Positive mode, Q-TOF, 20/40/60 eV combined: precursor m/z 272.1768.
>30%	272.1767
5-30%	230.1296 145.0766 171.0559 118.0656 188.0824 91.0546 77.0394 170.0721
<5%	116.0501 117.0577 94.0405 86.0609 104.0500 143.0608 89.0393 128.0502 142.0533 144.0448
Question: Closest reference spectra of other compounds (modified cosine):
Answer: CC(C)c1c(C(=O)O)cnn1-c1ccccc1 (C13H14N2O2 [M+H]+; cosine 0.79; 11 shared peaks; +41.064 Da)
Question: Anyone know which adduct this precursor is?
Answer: [M+H]+
Question: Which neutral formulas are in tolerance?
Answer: C14H26NO2P (-2.2 ppm), C8H23ClFN7 (+2.9 ppm), C16H21N3O (+3.9 ppm), C10H23F2N3O3 (-4.5 ppm); 9 CHNOPSFCl formulas within 10 ppm
Question: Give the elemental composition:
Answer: C16H21N3O
Question: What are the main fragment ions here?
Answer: 230.1296 C13H16N3O+; 171.0559 C10H7N2O+; 145.0766 C9H9N2+
Question: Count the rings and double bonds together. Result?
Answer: 8
Question: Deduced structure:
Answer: CC(C)N(C(=O)c1ccnn1-c1ccccc1)C(C)C
